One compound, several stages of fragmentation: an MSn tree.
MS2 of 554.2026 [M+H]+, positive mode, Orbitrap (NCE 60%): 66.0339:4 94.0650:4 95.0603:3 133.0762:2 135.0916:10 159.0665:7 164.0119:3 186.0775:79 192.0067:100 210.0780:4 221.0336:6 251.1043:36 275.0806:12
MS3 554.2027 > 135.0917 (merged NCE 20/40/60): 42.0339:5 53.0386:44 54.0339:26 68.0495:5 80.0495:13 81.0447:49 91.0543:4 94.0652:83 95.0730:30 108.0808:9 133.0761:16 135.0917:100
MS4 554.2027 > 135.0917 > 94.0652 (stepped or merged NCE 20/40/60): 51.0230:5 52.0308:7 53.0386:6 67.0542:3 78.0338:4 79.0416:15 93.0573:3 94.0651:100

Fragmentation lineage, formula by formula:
C26H24F4N9O+ -(C18H13F4N7O)-> C8H11N2+ -(C2H3N)-> C6H8N+
Formula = C26H23F4N9O
Smiles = N#CCC1(n2cc(-c3ncnc4[nH]ccc34)cn2)CN(C2CCN(C(=O)c3ccnc(C(F)(F)F)c3F)CC2)C1
Name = Itacitinib
